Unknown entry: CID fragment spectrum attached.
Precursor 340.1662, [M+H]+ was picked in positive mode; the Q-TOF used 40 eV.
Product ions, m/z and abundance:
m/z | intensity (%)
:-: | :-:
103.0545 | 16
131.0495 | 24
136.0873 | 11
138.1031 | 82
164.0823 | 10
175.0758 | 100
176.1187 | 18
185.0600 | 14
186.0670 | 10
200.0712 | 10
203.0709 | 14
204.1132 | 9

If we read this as [M+H]+, the neutral should be 340.1662 - 1.0073 = 339.1589 Da.
Neutral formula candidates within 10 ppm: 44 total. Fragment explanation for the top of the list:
C16H22FN3O4 -1.5 ppm, 89%
C19H21N3O3 +1.9 ppm, 100%
C13H22N7O2P +4.9 ppm, 96%
C12H18FN9O2 +6.4 ppm, 96%
C16H25N3O3S -8.1 ppm, 89%
Selected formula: C19H21N3O3 (error +1.9 ppm, RDBE 11).
Formulas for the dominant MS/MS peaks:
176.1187 C10H14N3+, loss of C9H8O3
175.0758 C11H11O2+, loss of C8H11N3O
138.1031 C7H12N3+, loss of C12H10O3
131.0495 C9H7O+, loss of C10H15N3O2
103.0545 C8H7+, loss of C11H15N3O3
Cleavage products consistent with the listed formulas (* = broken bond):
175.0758 *C1CC1c1ccc2c(c1)OCCO2
138.1031 *Nc1[nH]nc(C2CC2)c1C
Solution: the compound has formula C19H21N3O3 and SMILES Cc1c(C2CC2)n[nH]c1NC(=O)C1CC1c1ccc2c(c1)OCCO2.
